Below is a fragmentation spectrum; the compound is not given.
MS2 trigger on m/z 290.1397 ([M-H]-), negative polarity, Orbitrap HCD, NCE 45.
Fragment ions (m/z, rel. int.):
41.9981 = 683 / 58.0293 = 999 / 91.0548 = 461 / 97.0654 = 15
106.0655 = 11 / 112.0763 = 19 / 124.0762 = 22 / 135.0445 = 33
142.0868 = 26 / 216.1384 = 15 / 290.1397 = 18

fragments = 91.0548 C7H7-, 58.0293 C2H4NO-, 41.9981 CNO-
formula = C16H21NO4
smiles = O=C(CC1CCCCO1)NCCc1cccc(C(=O)O)c1
